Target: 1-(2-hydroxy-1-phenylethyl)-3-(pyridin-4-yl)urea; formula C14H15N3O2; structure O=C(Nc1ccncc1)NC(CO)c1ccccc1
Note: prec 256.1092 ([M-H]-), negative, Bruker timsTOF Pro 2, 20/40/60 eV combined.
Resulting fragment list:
93.046 (1.00)
104.050 (0.15)
132.045 (0.22)
134.059 (0.04)
162.058 (0.14)
CCS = 171.9
